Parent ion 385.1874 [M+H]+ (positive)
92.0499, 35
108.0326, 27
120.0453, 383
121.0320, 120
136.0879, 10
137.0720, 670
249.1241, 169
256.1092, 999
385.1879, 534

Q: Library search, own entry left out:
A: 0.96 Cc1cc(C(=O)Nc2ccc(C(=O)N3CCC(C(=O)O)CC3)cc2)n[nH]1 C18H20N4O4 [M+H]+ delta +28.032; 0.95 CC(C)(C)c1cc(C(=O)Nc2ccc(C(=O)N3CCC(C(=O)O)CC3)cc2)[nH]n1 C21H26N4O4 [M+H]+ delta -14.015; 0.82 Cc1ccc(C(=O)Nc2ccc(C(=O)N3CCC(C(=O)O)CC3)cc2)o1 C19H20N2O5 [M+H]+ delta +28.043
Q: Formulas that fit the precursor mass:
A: C13H24N10O2S (-0.8 ppm), C20H24N4O4 (+1.0 ppm), C15H33ClN4OS2 (+4.4 ppm), C13H24ClF3N8 (+9.5 ppm); 82 CHNOPSFCl formulas within 10 ppm
Q: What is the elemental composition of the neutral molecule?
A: C20H24N4O4
Q: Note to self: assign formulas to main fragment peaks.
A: 256.1092 C14H14N3O2+, 249.1241 C13H17N2O3+, 137.0720 C7H9N2O+, 120.0453 C7H6NO+, 92.0499 C6H6N+
Q: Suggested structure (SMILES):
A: c1c(CCC)n[nH]c1C(=O)Nc1ccc(C(=O)N2CCC(C(=O)O)CC2)cc1
Q: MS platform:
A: Bruker timsTOF Pro 2
Q: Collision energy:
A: stepped 20/40/60 eV
Q: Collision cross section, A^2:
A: 207.1
